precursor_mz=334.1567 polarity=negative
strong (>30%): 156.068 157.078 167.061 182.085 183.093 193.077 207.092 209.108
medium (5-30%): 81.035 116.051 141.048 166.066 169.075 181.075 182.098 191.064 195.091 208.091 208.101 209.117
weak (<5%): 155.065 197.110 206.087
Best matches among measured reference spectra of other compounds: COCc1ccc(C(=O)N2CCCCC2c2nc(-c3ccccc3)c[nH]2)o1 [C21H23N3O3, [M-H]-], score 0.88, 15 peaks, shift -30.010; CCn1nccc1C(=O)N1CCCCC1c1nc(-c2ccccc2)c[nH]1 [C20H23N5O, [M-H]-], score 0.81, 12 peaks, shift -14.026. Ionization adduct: [M-H]-. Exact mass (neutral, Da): 335.1634. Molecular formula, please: C20H21N3O2. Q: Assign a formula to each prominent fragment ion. 209.108 C14H13N2-; 193.077 C13H9N2-; 182.085 C12H10N2-; 167.061 C11H7N2-; 156.068 C10H8N2-. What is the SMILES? Cc1ccoc1C(=O)N1CCCCC1c1nc(-c2ccccc2)c[nH]1. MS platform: Bruker timsTOF Pro 2. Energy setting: 60 eV. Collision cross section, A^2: 184.4.
